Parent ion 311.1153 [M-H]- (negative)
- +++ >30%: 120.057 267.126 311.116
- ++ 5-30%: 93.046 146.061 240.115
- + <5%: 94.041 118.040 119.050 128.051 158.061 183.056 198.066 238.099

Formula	C16H16N4O3
Fragments	267.126 C15H15N4O-, 238.099 C14H12N3O-, 146.061 C9H8NO-, 120.057 C6H6N3-, 93.046 C5H5N2-
Smiles	O=C(O)c1cccc(C(=O)N2CCN(c3cnccn3)CC2)c1
Name	3-[4-(pyrazin-2-yl)piperazine-1-carbonyl]benzoic acid
Instrument	Bruker timsTOF Pro 2
Collision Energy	20/40/60 eV combined
Ccs	183.7
